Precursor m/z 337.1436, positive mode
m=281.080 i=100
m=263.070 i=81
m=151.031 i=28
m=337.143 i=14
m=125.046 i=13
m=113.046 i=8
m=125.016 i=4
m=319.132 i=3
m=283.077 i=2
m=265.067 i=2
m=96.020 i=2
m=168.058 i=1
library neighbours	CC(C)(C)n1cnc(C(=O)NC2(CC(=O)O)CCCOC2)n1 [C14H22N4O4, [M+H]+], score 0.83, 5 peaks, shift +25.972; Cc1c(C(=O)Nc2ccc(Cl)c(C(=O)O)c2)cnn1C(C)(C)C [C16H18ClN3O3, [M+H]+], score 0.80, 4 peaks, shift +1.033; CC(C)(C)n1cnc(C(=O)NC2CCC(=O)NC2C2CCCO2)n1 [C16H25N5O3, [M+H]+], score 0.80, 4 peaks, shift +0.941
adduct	[M+H]+
neutral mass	336.1353
candidate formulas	C16H21ClN4O2 (+3.0 ppm), C22H21FS (+4.5 ppm), C19H25FS2 (-5.5 ppm), C12H19F3N6S (+5.7 ppm), C10H21F4N4O2P (+7.4 ppm); 64 CHNOPSFCl formulas within 10 ppm
formula	C16H21ClN4O2
precursor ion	C16H22ClN4O2+
fragments	281.080 C12H14ClN4O2+, 263.070 C12H12ClN4O+, 151.031 C9H8Cl+
diagnostic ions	125.016 = chlorobenzyl
groups	amide; alcohol; benzene ring; aryl chloride
smiles	CC(C)(C)n1cnc(C(=O)NCC(CO)c2ccccc2Cl)n1
instrument	Bruker timsTOF Pro 2
collision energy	20 eV
ccs	181.8
